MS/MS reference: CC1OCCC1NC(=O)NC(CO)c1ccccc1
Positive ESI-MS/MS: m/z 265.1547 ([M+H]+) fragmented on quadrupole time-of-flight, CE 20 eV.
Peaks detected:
30-100%: 102.091, 121.066, 145.099, 265.157
5-30%: 85.064, 103.052, 115.085, 138.092, 219.078, 219.103
0-5%: 263.137, 264.150
Collision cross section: 157.9
